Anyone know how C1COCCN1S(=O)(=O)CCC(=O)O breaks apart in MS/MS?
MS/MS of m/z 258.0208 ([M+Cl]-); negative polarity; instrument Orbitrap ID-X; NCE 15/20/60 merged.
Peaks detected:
strong (>30%): 63.9619 64.9697 90.9855 150.0225 222.0436
